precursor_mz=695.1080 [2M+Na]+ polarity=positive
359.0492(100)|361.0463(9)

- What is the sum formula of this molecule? C15H16N2O3S2
- MS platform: Bruker timsTOF Pro 2
- Which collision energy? 20/40/60 eV combined
- CCS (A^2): 238.2
